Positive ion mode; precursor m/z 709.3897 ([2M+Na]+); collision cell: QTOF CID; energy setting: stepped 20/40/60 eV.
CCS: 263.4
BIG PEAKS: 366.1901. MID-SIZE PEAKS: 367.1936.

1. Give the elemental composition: C18H25N5O2
